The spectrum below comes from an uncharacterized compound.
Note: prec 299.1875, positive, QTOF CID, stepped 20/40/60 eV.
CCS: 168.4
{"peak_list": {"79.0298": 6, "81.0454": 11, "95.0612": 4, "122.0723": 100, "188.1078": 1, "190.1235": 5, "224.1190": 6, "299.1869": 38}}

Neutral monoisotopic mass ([M+H]+): 299.1875 - 1.0073 = 298.1802 Da
Elemental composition C17H22N4O (+2.9 ppm, RDBE 9), picked from 16 formulas within 10 ppm.
Major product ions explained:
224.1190 C14H14N3+, loss of C3H9NO
190.1235 C12H16NO+, loss of C5H7N3
122.0723 C6H8N3+, loss of C11H15NO
81.0454 C4H5N2+, loss of C13H18N2O
79.0298 C4H3N2+, loss of C13H20N2O
Each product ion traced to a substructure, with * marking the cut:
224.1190 *C(CN(C)c1cnccn1)C(*)c1ccccc1
190.1235 *CC1OCCN(C)C1c1ccccc1
122.0723 *CN(C)c1cnccn1
81.0454 *c1cnccn1
We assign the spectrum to N-methyl-N-{[(2S,3S)-4-methyl-3-phenylmorpholin-2-yl]methyl}pyrazin-2-amine, formula C17H22N4O, SMILES CN(CC1OCCN(C)C1c1ccccc1)c1cnccn1.
